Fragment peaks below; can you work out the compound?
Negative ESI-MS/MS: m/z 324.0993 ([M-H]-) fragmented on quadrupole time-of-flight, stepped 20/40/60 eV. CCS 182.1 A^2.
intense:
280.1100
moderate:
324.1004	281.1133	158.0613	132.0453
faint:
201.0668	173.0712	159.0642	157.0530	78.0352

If [M-H]- is correct, the neutral compound is 324.0993 + 1.0073 = 325.1066 Da.
Considering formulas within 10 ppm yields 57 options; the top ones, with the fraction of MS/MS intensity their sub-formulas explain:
C17H15N3O4 +1.0 ppm, 94%
C10H15N9O2S -1.1 ppm, 94%
C14H16FN3O5 -2.5 ppm, 94%
C12H16ClN7O2 +3.6 ppm, 94%
Coverage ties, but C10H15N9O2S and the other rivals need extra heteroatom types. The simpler C17H15N3O4 is right (+1.0 ppm; RDBE 12).
MS2 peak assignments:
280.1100 C16H14N3O2-, loss of carbon dioxide (CO2)
158.0613 C10H8NO-, loss of C7H6N2O3
132.0453 C8H6NO-, loss of C9H8N2O3
Assigned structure CC(NC(=O)c1ccc(C(=O)O)nc1)c1ccc2c(c1)CC(=O)N2; molecular formula C17H15N3O4.
